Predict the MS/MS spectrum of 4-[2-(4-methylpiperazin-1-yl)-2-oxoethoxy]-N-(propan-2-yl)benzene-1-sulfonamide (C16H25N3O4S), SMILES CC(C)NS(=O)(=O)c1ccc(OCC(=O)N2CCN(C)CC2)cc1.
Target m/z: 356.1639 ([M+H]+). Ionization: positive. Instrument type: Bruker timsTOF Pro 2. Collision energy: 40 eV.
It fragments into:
70.065:337[C4H8N+] 97.076:352[C5H9N2+] 98.084:325[C5H10N2+] 99.068:710[C5H9NO+] 99.092:408[C5H11N2+] 101.108:465[C5H13N2+] 107.049:344[C7H7O+] 140.095:299[C7H12N2O+] 183.036:232[C8H9NO2S+] 191.095:274[C11H13NO2+] 242.048:211[C10H12NO4S+] 297.090:999[C13H17N2O4S+]
CCS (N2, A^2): 179.1
